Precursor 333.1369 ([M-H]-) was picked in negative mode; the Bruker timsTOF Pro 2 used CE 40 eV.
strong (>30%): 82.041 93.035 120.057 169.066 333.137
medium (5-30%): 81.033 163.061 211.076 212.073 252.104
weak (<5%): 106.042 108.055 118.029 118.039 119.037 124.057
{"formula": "C19H18N4O2", "smiles": "c1(Oc2ccc(C(=O)NC3CCc4ncnn4C3)cc2)ccccc1"}
